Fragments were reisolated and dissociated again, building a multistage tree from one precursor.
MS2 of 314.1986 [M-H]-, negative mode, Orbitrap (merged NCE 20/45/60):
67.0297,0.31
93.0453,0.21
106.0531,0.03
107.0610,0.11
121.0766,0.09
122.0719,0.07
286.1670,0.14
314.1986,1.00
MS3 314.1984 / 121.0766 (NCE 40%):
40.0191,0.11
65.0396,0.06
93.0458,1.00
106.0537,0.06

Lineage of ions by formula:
C17H24N5O-, minus C10H15N3O gives C7H9N2-
Question: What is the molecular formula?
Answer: C17H25N5O
Question: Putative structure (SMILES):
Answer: OC1CC(Cn2cccn2)CC1NCc1cc(C2CCC2)[nH]n1
